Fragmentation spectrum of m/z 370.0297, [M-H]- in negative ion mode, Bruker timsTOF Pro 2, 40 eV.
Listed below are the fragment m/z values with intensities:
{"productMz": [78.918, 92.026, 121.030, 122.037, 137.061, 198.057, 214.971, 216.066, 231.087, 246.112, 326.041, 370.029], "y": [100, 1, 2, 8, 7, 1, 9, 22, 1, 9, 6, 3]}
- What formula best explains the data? C15H18BrNO5
- What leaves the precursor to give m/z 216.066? C3H7BrO2
- Diagnostic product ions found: 78.918 = bromide
- Structure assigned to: 1-(4-bromo-3,5-dimethoxybenzamido)cyclopentane-1-carboxylic acid
- Structure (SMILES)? c1c(C(=O)NC2(C(=O)O)CCCC2)cc(OC)c(Br)c1OC
